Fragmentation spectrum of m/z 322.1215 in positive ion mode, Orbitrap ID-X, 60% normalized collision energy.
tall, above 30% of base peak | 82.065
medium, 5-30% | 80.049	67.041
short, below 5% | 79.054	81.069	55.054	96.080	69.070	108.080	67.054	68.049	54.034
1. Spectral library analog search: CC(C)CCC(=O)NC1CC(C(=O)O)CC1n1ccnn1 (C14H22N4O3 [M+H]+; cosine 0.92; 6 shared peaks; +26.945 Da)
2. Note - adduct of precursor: [M+H]+
3. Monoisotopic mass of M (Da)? 321.1147
4. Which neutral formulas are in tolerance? C15H19N3O3S (-1.5 ppm), C9H18F3N3O6 (-1.7 ppm), C10H22F3N3OS2 (-4.4 ppm); 27 CHNOPSFCl formulas within 5 ppm
5. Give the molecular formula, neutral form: C15H19N3O3S
6. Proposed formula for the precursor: C15H20N3O3S+
7. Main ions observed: 82.065 C5H8N+, 67.041 C4H5N+
8. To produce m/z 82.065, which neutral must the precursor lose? C10H12N2O3S
9. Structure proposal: CS(=O)(=O)c1ccc(-c2noc(CCC3CCNC3)n2)cc1
